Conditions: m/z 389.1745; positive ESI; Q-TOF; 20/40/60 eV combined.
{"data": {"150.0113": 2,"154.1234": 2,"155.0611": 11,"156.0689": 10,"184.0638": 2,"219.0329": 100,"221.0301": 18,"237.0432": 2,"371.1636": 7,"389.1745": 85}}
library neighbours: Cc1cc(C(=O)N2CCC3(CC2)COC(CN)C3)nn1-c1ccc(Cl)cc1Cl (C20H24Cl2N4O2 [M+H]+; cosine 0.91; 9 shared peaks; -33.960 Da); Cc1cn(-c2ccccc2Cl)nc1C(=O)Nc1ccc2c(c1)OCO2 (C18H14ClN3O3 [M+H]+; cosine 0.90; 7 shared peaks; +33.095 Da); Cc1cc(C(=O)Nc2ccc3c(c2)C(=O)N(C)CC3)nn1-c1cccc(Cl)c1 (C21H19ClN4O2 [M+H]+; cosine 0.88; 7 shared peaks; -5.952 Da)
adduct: [M+H]+
neutral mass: 388.1666
formula: C20H25ClN4O2
neutral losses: H2O (water) to 371.1636
smiles: Cc1cc(C(=O)N2CCC3(CC2)COC(CN)C3)nn1-c1ccccc1Cl
